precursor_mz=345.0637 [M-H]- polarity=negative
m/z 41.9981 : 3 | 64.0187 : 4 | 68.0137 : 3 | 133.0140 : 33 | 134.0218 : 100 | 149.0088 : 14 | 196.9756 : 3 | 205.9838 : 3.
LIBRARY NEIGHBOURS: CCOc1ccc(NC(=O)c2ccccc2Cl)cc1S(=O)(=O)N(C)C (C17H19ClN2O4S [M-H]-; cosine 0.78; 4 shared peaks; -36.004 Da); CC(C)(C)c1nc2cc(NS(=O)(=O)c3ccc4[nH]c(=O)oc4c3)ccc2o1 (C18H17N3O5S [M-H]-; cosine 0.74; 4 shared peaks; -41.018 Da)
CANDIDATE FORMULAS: C13H13F3N4O2S (-0.4 ppm), C10H17ClF6N2S (+1.3 ppm), C16H15N2O5P (-2.5 ppm), C9H16ClF5N2O4 (-2.6 ppm); 53 CHNOPSFCl formulas within 5 ppm
FORMULA: C13H13F3N4O2S
PRECURSOR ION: C13H12F3N4O2S-
FRAGMENTS: 134.0218 C5H3F3N-, 64.0187 C4H2N-
SMILES: O=S(=O)(Nc1cnc(CC2CC2)nc1)c1c[nH]c(C(F)(F)F)c1
INSTRUMENT: Orbitrap ID-X
COLLISION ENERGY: 60% (normalized)
